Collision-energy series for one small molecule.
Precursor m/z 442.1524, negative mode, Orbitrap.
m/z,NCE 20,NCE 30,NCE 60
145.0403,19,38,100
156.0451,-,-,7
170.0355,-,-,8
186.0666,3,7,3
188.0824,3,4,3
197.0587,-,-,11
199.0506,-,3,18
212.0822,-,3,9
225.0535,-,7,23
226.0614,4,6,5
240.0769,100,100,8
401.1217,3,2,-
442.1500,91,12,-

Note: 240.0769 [C13H10N3O2-] is the top peak at low CE, replaced by 145.0403 [C8H5N2O-] once the energy is high.
ADDUCT: [M-H]-
FRAGMENTS: 240.0769 C13H10N3O2-, 199.0506 C11H7N2O2-, 145.0403 C8H5N2O-
FORMULA: C24H21N5O4
CLASS: Diazanaphthalenes / Benzodiazines
NAME: BRD-K35234321-001-01-9
SMILES: CC1C(=O)N2c3ccccc3C3(O)CC4C(=O)NC(C)(c5nc6ccccc6c(=O)n54)N1C23
